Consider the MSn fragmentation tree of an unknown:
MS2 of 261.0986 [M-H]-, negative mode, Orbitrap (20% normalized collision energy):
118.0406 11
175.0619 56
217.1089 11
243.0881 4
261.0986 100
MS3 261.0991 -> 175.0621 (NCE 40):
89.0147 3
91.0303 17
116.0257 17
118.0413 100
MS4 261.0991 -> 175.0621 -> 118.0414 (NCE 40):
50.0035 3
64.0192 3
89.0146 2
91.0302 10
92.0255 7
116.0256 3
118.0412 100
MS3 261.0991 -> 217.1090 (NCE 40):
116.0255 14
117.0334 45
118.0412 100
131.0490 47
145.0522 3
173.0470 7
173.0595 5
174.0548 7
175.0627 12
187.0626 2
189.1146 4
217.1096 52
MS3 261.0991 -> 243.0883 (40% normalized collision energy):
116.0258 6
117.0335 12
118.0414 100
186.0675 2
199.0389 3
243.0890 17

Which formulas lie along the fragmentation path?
C12H13N4O3- -(C4H6O2)-> C8H7N4O- -(C2H3NO)-> C6H4N3-
C12H13N4O3- -(CO2)-> C11H13N4O-
C12H13N4O3- -(H2O)-> C12H11N4O2-
- MolecularFormula: C12H14N4O3
- 2D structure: CN(CCCC(=O)O)C(=O)c1ncnc2[nH]ccc12
- Compound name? 4-[methyl(7H-pyrrolo[2,3-d]pyrimidine-4-carbonyl)amino]butanoic acid
